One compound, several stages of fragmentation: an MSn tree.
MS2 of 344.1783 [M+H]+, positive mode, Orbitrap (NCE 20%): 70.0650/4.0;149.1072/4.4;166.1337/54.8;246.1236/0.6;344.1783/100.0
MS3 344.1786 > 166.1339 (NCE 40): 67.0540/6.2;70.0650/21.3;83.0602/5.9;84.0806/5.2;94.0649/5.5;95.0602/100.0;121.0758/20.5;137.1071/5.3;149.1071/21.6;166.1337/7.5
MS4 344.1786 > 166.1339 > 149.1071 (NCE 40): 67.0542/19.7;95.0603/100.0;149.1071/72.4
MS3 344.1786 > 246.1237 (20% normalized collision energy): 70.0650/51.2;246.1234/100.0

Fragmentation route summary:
C19H26N3OS+ -(C10H10OS)-> C9H16N3+ -(H3N)-> C9H13N2+
FORMULA	C19H25N3OS
SMILES	CSc1ccc(CCC(=O)N2CCCC(c3cnn(C)c3)C2)cc1
